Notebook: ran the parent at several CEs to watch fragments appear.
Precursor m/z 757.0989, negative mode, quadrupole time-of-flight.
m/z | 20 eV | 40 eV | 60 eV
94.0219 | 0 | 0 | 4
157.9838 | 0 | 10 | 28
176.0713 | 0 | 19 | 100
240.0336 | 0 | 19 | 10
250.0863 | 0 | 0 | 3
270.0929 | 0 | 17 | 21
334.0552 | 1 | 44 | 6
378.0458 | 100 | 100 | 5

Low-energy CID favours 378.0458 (C17H13FNO6S-), whereas high-energy CID favours 176.0713 (C10H10NO2-).
- Selected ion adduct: [2M-H]-
- Assign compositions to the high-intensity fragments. 378.0458 C17H13FNO6S-; 334.0552 C16H13FNO4S-; 240.0336 C10H10NO4S-; 176.0713 C10H10NO2-; 157.9838 C6H3FO2S-
- Best-fit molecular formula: C17H14FNO6S
- Give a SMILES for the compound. COC(=O)c1ccc2c(c1)CCN2S(=O)(=O)c1cc(C(=O)O)ccc1F
